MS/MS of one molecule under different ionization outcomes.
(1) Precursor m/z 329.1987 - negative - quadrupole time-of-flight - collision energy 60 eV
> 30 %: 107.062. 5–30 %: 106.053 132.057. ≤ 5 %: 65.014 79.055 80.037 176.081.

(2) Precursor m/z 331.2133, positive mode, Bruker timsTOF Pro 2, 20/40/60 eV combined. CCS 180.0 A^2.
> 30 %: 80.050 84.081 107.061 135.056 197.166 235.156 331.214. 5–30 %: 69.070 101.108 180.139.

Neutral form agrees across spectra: 330.2060 from 329.1987 as [M-H]-, 330.2060 from 331.2133 as [M+H]+.
Determine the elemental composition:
C18H26N4O2
Fragment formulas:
from the [M-H]- precursor, 132.057 C7H6N3-, 107.062 C6H7N2-, 106.053 C6H6N2-
What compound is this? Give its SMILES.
O=C(NC1CCCN(C(=O)C2CCCC2)C1)c1c[nH]nc1C1CC1
